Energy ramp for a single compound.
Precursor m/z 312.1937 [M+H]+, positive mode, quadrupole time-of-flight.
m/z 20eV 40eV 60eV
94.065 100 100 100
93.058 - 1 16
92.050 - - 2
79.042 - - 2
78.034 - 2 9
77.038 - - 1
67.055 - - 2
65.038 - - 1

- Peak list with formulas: 94.065 C6H8N+; 93.058 C6H7N+
- Chemical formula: C16H21N7
- Connectivity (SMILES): C(c1ccn(C)c1)N1CCN(c2cncc3nc(C)nn23)CC1
